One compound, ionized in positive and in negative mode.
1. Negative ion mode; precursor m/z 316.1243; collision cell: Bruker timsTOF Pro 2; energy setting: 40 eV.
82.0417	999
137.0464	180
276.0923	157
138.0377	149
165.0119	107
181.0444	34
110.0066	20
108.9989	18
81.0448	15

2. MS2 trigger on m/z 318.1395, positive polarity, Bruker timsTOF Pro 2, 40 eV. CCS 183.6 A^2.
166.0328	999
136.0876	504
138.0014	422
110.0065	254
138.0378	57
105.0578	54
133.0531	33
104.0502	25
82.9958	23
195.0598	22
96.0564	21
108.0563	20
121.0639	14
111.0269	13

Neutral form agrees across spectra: 317.1316 from 316.1243 as [M-H]-, 317.1322 from 318.1395 as [M+H]+.
- Write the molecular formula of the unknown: C15H19N5OS
- Assign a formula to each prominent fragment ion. from the [M-H]- precursor, 276.0923 C12H14N5OS-; 165.0119 C7H5N2OS-; 138.0377 C7H8NS-; 137.0464 C5H5N4O-; 82.0417 C3H4N3-
- Structure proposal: CCSc1ccc(C(=O)NCCc2nncn2C2CC2)cn1
